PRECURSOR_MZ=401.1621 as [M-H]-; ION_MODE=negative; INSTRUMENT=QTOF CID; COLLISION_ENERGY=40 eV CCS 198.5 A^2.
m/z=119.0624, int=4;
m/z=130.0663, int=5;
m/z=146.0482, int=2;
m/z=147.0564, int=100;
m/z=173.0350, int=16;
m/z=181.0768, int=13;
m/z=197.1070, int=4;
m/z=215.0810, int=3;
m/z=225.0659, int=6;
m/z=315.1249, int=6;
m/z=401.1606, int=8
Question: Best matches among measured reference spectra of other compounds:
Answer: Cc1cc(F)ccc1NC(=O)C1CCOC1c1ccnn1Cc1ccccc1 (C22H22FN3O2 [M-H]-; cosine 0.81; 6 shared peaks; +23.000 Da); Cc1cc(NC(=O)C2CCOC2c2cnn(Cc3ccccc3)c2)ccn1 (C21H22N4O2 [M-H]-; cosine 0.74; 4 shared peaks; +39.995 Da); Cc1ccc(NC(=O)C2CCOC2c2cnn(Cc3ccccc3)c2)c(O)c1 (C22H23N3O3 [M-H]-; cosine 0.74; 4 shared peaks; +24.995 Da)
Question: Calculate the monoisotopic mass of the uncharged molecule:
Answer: 402.1692
Question: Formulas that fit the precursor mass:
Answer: C23H22N4O3 (+0.5 ppm), C22H26O7 (+3.8 ppm), C13H23FN10O2S (-4.1 ppm), C12H30N6O5S2 (-6.3 ppm), C17H35ClO4S2 (+7.1 ppm); 125 CHNOPSFCl formulas within 10 ppm
Question: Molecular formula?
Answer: C23H22N4O3
Question: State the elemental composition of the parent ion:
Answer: C23H21N4O3-
Question: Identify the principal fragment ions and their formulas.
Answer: 181.0768 C12H9N2-; 173.0350 C9H5N2O2-; 147.0564 C8H7N2O-
Question: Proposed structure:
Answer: Cc1ccccc1-n1nccc1C1OCCC1C(=O)Nc1ccc2c(c1)CC(=O)N2
